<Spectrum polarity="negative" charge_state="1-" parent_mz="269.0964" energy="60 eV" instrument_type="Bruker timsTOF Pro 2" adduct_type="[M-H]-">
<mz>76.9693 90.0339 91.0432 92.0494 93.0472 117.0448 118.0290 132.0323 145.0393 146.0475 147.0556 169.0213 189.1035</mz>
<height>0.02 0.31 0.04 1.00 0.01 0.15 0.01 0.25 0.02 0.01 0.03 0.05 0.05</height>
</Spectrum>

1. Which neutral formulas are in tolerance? C12H18N2O3S (-0.5 ppm), C20H14O (-2.9 ppm), C9H20Cl2N4O (+8.4 ppm); 29 CHNOPSFCl formulas within 10 ppm
2. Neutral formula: C12H18N2O3S
3. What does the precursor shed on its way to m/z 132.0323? C5H13O2S
4. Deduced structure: CC(C)CNC(=O)c1ccc(NS(C)(=O)=O)cc1
5. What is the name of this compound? 4-methanesulfonamido-N-(2-methylpropyl)benzamide
